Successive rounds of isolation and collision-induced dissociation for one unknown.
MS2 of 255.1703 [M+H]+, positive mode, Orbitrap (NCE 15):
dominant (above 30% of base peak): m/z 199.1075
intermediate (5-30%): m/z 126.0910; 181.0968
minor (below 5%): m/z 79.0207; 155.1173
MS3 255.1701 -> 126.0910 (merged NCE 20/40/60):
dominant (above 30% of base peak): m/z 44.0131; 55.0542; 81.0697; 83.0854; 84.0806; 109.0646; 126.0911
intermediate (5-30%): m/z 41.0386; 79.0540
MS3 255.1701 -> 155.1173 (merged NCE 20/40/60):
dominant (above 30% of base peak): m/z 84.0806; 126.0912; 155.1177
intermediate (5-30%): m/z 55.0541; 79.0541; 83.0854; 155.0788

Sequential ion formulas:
C13H23N2O3+ -(C6H11NO2)-> C7H12NO+
C13H23N2O3+ -(C5H8O2)-> C8H15N2O+
Formula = C13H22N2O3
Smiles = CC(C)(C)OC(=O)N1CCC2(CCC(=O)N2)CC1
